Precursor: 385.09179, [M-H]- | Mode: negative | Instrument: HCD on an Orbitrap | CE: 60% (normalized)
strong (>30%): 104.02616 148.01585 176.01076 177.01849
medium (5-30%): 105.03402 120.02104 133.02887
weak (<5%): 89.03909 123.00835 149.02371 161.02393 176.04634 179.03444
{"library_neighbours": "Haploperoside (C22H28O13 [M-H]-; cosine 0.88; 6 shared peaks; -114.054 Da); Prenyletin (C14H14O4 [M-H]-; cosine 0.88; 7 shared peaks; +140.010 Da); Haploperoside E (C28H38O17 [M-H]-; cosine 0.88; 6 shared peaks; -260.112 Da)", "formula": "C20H18O8", "fragments": "177.01849 C9H5O4-, 176.01076 C9H4O4-, 148.01585 C8H4O3-, 133.02887 C8H5O2-, 120.02104 C7H4O2-, 105.03402 C7H5O-, 104.02616 C7H4O-", "class": "Coumarinolignans", "smiles": "COc1cc(C2Oc3cc4oc(=O)ccc4cc3OC2CO)cc(OC)c1O", "name": "Moluccanin", "reported_from": "Aleurites moluccanus"}
